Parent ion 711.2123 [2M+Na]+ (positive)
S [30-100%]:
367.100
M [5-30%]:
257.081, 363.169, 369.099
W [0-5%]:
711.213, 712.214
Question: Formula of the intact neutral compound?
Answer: C17H17FN4OS
Question: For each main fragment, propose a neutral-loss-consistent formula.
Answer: 367.100 C17H17FN4NaOS+
Question: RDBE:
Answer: 11
Question: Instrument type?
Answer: Bruker timsTOF Pro 2
Question: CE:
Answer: stepped 20/40/60 eV
Question: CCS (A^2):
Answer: 275.1
